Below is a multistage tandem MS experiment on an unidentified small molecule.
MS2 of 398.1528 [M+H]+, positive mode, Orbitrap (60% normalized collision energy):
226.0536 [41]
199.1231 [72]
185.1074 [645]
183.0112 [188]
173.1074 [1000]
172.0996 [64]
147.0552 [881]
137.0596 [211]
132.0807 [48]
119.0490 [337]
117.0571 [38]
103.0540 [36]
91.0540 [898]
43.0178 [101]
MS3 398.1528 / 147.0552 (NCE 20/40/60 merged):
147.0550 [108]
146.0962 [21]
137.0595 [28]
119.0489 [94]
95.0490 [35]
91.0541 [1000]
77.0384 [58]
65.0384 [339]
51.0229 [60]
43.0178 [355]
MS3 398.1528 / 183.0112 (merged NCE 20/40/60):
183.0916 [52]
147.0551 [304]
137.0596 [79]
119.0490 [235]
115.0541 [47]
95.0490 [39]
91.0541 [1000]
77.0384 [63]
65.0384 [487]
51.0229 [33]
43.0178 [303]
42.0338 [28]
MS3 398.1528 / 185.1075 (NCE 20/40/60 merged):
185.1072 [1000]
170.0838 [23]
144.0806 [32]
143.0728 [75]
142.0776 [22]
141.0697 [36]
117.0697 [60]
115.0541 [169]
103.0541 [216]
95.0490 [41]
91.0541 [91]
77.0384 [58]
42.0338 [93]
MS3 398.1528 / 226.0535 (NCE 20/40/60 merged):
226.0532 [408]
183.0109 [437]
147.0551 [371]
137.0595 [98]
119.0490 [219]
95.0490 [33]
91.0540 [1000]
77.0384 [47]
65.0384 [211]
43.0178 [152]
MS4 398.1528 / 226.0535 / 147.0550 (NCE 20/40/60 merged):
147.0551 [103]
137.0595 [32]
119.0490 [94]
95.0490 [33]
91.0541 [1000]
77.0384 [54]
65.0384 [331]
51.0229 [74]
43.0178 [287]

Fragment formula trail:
C21H24N3O3S+, minus C13H17N3 gives C8H7O3S+
C21H24N3O3S+, minus C9H11NO3S gives C12H13N2+
C21H24N3O3S+, minus C11H12N2 gives C10H12NO3S+
Formula	C21H23N3O3S
Smiles	c1(-c2c(C)nn(CCNS(=O)(=O)c3ccc(C(C)=O)cc3)c2C)ccccc1
